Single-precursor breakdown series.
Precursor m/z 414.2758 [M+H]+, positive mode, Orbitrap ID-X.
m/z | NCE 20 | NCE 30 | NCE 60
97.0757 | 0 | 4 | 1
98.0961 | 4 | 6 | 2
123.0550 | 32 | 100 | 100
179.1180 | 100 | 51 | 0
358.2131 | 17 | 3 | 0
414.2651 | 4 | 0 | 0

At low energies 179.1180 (C10H15N2O+) dominates the spectrum; 123.0550 (C6H7N2O+) does so at high energies.
{"fragments": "358.2131 C20H28N3O3+, 179.1180 C10H15N2O+, 123.0550 C6H7N2O+", "formula": "C24H35N3O3", "smiles": "CCOc1ccc(C2(CNC(=O)c3c(C)nn(C(C)(C)C)c3C)CCOCC2)cc1"}
